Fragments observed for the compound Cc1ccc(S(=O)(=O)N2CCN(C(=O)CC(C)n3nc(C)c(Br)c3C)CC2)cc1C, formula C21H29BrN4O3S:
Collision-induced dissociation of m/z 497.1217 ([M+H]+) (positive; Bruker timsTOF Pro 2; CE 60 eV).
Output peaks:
# Abundant
69.0332 [C4H5O+]; 85.0759 [C4H9N2+]; 105.0700 [C8H9+]; 174.9862 [C5H8BrN2+]; 201.0036
# Less abundant
169.0324 [C8H9O2S+]; 243.0104; 255.1121; 255.1186
CCS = 206.1
